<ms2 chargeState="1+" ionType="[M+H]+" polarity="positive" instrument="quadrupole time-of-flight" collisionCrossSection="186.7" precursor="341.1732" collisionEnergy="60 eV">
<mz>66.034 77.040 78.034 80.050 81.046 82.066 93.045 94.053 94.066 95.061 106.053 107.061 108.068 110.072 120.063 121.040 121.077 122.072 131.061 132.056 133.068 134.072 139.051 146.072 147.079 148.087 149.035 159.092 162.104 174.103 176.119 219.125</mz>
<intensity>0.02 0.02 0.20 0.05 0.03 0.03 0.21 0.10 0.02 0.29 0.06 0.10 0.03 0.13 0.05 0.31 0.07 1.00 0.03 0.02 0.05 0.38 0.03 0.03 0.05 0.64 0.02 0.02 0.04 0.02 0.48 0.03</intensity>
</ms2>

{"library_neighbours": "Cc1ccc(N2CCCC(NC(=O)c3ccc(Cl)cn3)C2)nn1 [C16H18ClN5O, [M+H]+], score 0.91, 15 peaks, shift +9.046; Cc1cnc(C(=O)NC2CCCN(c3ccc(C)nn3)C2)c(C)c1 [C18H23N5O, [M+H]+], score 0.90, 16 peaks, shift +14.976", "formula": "C17H20N6O2", "rdbe": "11", "groups": "amide; pyridine; pyrrolidine", "smiles": "Cc1ccc(NCC2CCCN2C(=O)c2ccc(C(N)=O)cn2)nn1"}
